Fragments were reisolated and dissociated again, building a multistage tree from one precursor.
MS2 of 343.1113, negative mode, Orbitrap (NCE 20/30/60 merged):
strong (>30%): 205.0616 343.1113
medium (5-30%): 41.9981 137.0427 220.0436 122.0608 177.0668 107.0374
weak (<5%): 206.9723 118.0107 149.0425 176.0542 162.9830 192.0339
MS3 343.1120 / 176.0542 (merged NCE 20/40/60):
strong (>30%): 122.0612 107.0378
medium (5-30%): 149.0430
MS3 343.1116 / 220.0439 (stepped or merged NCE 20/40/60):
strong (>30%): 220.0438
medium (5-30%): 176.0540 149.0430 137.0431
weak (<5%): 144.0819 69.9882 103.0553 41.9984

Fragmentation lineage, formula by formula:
C18H19N2O3S-, minus C8H9NO3 gives C10H10NS-
C18H19N2O3S-, minus C7H9NO gives C11H10NO2S-
Adduct	[M-H]-
Formula	C18H20N2O3S
Smiles	COc1cccc(NC(=O)CNC(=O)c2cc3c(s2)CCCC3)c1
